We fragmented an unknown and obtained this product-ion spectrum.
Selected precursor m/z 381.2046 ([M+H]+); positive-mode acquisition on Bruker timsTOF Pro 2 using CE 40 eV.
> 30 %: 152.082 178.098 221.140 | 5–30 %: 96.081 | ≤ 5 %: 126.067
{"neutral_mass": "380.1961", "precursor_ion": "C20H25N6O2+", "fragments": "221.140 C11H17N4O+; 178.098 C9H12N3O+; 152.082 C7H10N3O+; 126.067 C5H8N3O+; 96.081 C6H10N+", "formula": "C20H24N6O2", "groups": "methoxy; tertiary amine; aniline nitrogen; benzene ring; piperazine; pyrimidine", "smiles": "COc1ccnc(N2CCN(C(C)c3nc(-c4ccccc4C)no3)CC2)n1"}
